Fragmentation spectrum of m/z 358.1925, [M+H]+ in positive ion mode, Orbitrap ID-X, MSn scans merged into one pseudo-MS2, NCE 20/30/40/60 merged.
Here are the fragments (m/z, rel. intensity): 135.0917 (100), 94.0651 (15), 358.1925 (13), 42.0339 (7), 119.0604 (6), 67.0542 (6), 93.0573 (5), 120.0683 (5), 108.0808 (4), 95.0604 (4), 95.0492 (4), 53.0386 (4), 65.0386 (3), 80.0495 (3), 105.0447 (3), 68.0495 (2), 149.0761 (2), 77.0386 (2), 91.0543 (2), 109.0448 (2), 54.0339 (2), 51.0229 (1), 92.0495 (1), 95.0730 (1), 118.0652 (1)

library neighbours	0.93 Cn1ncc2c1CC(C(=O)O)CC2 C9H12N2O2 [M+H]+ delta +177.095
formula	C20H24FN3O2
fragments	135.0917 C8H11N2+; 94.0651 C6H8N+; 42.0339 C2H4N+
smiles	Cn1cc2c(n1)CCCC2NC(=O)C1(c2cccc(F)c2)CCOCC1
